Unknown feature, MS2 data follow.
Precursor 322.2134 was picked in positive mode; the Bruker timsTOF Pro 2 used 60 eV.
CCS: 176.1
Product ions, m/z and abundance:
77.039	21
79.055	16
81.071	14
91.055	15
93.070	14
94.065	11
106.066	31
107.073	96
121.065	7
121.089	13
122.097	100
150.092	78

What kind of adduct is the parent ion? [M+H]+. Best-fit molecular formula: C17H27N3O3. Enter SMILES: CNC(=O)CC1(O)CCCN(Cc2c(C)cc(OC)nc2C)C1. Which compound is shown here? 2-{3-hydroxy-1-[(6-methoxy-2,4-dimethylpyridin-3-yl)methyl]piperidin-3-yl}-N-methylacetamide.
